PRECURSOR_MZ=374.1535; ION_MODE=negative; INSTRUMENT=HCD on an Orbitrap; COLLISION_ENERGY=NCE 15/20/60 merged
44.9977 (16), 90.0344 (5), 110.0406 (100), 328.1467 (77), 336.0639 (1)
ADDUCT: [M+HCOO]-
FORMULA: C18H20FN3O2
FRAGMENTS: 328.1467 C18H19FN3O2-; 110.0406 C6H5FN-; 90.0344 C6H4N-
NEUTRAL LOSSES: CH2O2 (formic acid from the adduct) to 328.1467
SMILES: COc1ccccc1N1CCC(NC(=O)Nc2cccc(F)c2)C1
